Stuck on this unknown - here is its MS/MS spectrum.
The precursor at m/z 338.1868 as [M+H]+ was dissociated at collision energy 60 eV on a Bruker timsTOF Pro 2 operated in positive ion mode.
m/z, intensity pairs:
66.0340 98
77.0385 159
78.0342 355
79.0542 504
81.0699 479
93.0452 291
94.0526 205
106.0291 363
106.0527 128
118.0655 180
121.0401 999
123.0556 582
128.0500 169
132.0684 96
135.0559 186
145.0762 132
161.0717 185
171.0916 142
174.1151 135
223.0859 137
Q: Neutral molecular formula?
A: C20H23N3O2
Q: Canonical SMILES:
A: O=C(c1ccc(NC2CCCCC2O)nc1)N1CCc2ccccc21
